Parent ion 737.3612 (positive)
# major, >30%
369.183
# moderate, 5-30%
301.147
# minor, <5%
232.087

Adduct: [2M+H]+
Formula: C19H21FN6O
Fragments: 369.183 C19H22FN6O+
Groups: amide, benzene ring, pyrrolidine, pyrazole, aryl fluoride
Smiles: CCCc1nc(C(=O)N2CCC(n3cccn3)C2)nn1-c1ccccc1F
Name: 1-(2-fluorophenyl)-5-propyl-3-[3-(1H-pyrazol-1-yl)pyrrolidine-1-carbonyl]-1H-1,2,4-triazole
Instrument: Bruker timsTOF Pro 2
Collision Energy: 40 eV
Ccs: 268.7
